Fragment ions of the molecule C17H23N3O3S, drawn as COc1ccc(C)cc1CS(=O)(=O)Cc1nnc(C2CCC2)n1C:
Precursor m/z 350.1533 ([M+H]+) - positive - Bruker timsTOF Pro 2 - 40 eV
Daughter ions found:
strong (>30%): 105.0702 [C8H9+] 135.0810 [C9H11O+] 226.1344 258.1606
medium (5-30%): 77.0384 [C6H5+] 79.0541 [C6H7+] 107.0857 [C8H11+] 122.0716 [C6H8N3+] 123.0793 [C8H11O+] 124.0865 [C6H10N3+] 150.1029 [C8H12N3+] 151.1107 254.1656
Ion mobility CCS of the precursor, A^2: 179.0
